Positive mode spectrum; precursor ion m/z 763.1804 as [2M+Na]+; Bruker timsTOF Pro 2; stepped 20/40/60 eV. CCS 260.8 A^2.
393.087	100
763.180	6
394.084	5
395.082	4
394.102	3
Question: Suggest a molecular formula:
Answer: C17H17F3N2O2S
